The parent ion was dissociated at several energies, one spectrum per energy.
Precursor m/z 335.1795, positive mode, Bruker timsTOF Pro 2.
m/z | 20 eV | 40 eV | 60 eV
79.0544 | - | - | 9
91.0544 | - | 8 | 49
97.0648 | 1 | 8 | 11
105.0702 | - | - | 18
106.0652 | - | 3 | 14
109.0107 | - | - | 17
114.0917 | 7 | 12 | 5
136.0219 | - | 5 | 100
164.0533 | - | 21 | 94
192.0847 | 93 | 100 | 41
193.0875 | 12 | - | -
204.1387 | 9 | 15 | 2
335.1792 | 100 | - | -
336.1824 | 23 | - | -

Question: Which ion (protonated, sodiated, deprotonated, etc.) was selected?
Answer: [M+H]+
Question: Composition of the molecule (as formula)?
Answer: C18H26N2O2S
Question: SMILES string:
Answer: CC(NC(=O)C(c1ccccc1)N1CCSCC1)C1CCCO1
Question: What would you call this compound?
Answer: N-[1-(oxolan-2-yl)ethyl]-2-phenyl-2-(thiomorpholin-4-yl)acetamide
